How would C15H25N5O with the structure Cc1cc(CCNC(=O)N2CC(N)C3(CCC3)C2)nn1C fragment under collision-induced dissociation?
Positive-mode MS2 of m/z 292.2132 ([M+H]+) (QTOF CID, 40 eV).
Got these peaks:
77.040 2 C6H5+ / 81.071 8 C6H9+ / 82.066 2 C5H8N+ /
85.041 4 C3H5N2O+ / 91.055 2 C7H7+ / 93.071 6 C7H9+ /
110.097 27 C7H12N+ / 123.093 100 C7H11N2+ / 127.124 10 C7H15N2+ /
166.098 50 C8H12N3O+
